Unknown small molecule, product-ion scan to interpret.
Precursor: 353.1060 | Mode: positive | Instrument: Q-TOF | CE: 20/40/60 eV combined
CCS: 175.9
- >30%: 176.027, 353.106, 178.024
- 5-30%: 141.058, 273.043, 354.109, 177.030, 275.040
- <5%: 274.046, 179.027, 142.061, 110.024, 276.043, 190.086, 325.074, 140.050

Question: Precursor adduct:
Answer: [M+H]+
Question: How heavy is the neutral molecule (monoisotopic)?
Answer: 352.0979
Question: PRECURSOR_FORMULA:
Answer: C20H18ClN2O2+
Question: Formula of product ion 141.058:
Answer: C10H7N+
Question: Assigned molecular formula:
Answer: C20H17ClN2O2
Question: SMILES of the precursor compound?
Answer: O=C1C2C3C=CC(CC3)C2C(=O)N1Cc1ccc(Cl)c2cccnc12
